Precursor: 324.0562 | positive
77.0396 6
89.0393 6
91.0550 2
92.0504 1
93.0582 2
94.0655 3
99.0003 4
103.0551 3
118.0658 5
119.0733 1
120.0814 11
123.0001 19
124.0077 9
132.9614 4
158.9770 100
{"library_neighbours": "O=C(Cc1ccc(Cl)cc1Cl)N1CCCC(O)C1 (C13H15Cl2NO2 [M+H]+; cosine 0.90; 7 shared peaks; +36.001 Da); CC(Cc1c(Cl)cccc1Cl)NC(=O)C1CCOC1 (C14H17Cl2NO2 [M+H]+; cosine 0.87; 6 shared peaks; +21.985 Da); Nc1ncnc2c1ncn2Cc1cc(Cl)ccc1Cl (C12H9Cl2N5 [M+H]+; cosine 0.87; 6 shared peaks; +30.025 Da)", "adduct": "[M+H]+", "formula": "C16H15Cl2NO2", "precursor_ion": "C16H16Cl2NO2+", "diagnostic_ions": "91.0550 = benzyl/tropylium, 77.0396 = phenyl", "smiles": "C(=O)(Cc1c(Cl)cccc1Cl)N(CCO)c1ccccc1", "instrument": "Bruker timsTOF Pro 2", "collision_energy": "60 eV"}
